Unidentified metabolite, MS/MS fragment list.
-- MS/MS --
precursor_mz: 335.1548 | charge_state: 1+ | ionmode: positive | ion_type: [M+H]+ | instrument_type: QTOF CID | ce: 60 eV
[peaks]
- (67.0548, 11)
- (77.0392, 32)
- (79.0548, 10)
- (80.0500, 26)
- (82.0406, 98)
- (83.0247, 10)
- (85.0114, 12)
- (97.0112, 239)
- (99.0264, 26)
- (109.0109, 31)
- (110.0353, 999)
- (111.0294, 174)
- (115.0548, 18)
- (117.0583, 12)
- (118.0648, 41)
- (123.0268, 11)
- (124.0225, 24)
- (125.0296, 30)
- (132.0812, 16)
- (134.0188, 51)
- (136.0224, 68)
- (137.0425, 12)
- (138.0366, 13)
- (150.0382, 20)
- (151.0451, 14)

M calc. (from [M+H]+): 335.1548 - 1.0073 = 334.1475 Da
Accurate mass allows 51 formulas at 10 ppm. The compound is C16H22N4O2S (+3.5 ppm, 8 rings plus double bonds).
Consistent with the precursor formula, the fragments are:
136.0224 C7H6NS+, loss of C9H17N3O2
134.0188 C8H6S+, loss of C8H17N4O2
125.0296 C6H7NS+, loss of C10H16N3O2
110.0353 C4H4N3O+, loss of C12H19NOS
109.0109 C6H5S+, loss of C10H18N4O2
97.0112 C5H5S+, loss of C11H18N4O2
82.0406 C3H4N3+, loss of C13H19NO2S
Assign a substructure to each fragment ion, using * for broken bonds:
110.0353 *C(=O)Nc1cnn(*)c1
109.0109 *CC(*)c1ccsc1
97.0112 *C(*)c1ccsc1
82.0406 *Nc1cnn(*)c1
Hence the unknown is CC1CN(C(=O)Nc2cnn(C(C)C)c2)CC(c2ccsc2)O1, corresponding to C16H22N4O2S.
